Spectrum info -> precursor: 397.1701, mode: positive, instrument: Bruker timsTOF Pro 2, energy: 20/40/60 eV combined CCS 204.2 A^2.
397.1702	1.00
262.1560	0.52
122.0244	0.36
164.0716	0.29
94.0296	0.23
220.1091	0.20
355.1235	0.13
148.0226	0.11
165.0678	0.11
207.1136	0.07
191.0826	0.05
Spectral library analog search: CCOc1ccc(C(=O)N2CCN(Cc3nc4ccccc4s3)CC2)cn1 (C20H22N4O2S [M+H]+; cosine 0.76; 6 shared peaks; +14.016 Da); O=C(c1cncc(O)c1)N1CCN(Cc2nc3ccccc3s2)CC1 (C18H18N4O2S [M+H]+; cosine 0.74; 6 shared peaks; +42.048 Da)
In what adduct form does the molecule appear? [M+H]+
What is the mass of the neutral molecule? 396.1620
State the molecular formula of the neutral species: C21H24N4O2S
Can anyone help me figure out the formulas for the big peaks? 262.1560 C14H20N3O2+, 220.1091 C11H14N3O2+, 164.0716 C9H10NO2+, 122.0244 C6H4NO2+, 94.0296 C5H4NO+
Unsaturation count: 12
Structure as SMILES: CC(C)Oc1cncc(C(=O)N2CCN(Cc3nc4ccccc4s3)CC2)c1
Identify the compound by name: 2-({4-[5-(propan-2-yloxy)pyridine-3-carbonyl]piperazin-1-yl}methyl)-1,3-benzothiazole
